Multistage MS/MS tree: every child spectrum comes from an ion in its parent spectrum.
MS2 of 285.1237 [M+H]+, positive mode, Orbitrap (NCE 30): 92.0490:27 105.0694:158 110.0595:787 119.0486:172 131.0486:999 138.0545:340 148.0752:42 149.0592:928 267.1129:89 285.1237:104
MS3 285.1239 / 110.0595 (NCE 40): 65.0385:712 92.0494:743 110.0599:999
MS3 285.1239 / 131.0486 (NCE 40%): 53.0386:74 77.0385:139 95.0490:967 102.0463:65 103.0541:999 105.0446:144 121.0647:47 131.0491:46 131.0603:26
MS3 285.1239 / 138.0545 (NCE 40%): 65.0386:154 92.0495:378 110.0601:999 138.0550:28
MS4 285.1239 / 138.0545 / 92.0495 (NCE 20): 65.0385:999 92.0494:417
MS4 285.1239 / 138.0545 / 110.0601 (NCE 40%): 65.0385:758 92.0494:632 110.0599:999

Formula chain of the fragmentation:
C16H17N2O3+, minus C7H10N2O2 gives C9H7O+
Provide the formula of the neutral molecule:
C16H16N2O3
Structure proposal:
Cc1cccc(C(=O)NCCc2ccc(C(=O)O)cc2)n1
